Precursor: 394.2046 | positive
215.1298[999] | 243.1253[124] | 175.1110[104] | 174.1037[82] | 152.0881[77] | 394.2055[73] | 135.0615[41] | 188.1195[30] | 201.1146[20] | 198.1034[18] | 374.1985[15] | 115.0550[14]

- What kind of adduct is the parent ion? [M+H]+
- Which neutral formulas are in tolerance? C16H32ClN5O2S (+2.0 ppm), C22H24FN5O (+2.1 ppm), C13H30ClF2N5O4 (+4.8 ppm), C17H31NO9 (-6.5 ppm); 65 CHNOPSFCl formulas within 10 ppm
- Which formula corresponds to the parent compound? C22H24FN5O
- Molecular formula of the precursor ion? C22H25FN5O+
- Compound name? 2-[1-(4,6-dimethylpyrimidin-2-yl)-3,5-dimethyl-1H-pyrazol-4-yl]-N-[1-(2-fluorophenyl)cyclopropyl]acetamide
- Top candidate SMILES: Cc1cc(C)nc(-n2nc(C)c(CC(=O)NC3(c4ccccc4F)CC3)c2C)n1
- MS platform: Bruker timsTOF Pro 2
- Which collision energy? 40 eV
- CCS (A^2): 200.4
